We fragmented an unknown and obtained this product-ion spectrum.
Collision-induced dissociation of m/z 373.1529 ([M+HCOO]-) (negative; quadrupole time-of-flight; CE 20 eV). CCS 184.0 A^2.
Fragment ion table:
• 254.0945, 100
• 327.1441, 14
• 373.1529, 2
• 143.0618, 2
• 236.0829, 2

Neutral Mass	328.1535
Precursor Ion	C18H21N4O5-
Fragments	327.1441 C17H19N4O3-, 254.0945 C14H12N3O2-
Formula	C17H20N4O3
Smiles	c1nccc2nccc(C(=O)N3CCCC(O)(CC(=O)NC)C3)c12
Name	2-[3-hydroxy-1-(1,6-naphthyridine-4-carbonyl)piperidin-3-yl]-N-methylacetamide
